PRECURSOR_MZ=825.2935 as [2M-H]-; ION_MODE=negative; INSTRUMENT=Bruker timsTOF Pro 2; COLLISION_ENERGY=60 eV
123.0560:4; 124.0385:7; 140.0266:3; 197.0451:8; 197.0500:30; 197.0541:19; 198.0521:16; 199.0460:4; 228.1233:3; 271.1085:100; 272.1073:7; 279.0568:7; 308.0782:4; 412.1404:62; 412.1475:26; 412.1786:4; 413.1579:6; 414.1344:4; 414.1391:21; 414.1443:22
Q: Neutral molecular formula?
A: C22H24ClN3O3
Q: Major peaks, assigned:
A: 271.1085 C15H15N2O3-; 123.0560 C6H7N2O-
Q: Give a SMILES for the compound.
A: O=C1CC(C(=O)NCC(=O)Nc2cccc(Cl)c2C)CN1CCc1ccccc1
